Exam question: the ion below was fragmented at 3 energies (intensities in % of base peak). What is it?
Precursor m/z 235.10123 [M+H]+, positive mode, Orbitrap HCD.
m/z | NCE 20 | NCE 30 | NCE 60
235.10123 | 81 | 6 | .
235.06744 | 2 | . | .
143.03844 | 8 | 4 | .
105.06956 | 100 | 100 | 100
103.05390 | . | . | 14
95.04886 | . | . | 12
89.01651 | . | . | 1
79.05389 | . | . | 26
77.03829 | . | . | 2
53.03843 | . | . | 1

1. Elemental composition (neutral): C11H14N4S
2. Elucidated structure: CSc1n[nH]c(NCc2cccc(C)c2)n1
